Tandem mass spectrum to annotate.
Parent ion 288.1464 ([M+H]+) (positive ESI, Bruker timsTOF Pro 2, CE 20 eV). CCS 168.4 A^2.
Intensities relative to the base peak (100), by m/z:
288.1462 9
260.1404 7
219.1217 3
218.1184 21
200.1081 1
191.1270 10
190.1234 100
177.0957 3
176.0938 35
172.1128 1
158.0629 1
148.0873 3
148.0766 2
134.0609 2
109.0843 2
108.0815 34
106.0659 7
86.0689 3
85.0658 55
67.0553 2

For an [M+H]+ ion, the uncharged species has mass 288.1464 - 1.0073 = 287.1391 Da.
Against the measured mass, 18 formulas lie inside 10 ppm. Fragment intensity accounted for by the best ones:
C11H18FN5O3 -0.9 ppm, 85%
C12H22N3O3P -2.6 ppm, 96%
C14H17N5O2 +3.1 ppm, 93%
C9H23FN3O4P -6.6 ppm, 77%
Parsimony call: C14H17N5O2 (+3.1 ppm, RDBE 9) beats C12H22N3O3P, which covers the fragments equally but needs more heteroatom kinds.
Here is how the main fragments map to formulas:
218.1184 C13H16NO2+, loss of CH2N4
190.1234 C12H16NO+, loss of C2H2N4O
176.0938 C8H10N5+, loss of C6H8O2
108.0815 C7H10N+, loss of C7H8N4O2
106.0659 C7H8N+, loss of C7H10N4O2
85.0658 C5H9O+, loss of C9H9N5O
Pretty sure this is [nH]1nnc(Cc2cccc(NC(=O)C3CCC(C)O3)c2)n1 - formula checks out as C14H17N5O2.
